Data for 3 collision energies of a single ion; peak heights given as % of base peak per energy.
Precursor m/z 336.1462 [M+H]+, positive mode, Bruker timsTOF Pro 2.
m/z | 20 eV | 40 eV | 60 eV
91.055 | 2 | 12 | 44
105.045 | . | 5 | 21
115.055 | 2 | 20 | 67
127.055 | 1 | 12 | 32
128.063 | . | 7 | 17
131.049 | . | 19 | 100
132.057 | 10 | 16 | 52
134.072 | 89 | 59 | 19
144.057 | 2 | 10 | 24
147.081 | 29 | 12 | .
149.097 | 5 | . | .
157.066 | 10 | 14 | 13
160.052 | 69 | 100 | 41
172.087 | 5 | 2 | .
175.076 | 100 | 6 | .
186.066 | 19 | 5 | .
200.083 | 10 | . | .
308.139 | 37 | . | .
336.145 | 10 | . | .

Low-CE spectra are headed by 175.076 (C11H11O2+); high-CE spectra are headed by 131.049 (C9H7O+).
Fragments	175.076 C11H11O2+; 157.066 C11H9O+; 147.081 C10H11O+; 131.049 C9H7O+; 128.063 C10H8+; 127.055 C10H7+; 115.055 C9H7+; 91.055 C7H7+
Formula	C18H17N5O2
Smiles	COc1cccc(C2CC2C(=O)Nc2cccc(-n3cnnn3)c2)c1
Name	2-(3-methoxyphenyl)-N-[3-(1H-1,2,3,4-tetrazol-1-yl)phenyl]cyclopropane-1-carboxamide
